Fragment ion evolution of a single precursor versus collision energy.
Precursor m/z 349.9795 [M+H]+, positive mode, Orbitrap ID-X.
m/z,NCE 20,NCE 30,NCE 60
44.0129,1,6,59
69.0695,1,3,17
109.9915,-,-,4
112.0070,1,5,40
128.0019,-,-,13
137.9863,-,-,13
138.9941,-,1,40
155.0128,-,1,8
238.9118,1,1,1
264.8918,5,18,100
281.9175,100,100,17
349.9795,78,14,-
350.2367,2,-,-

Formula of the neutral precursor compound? C12H13ClINO. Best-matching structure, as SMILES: O=C(NC1CCCC1)c1cc(I)ccc1Cl.
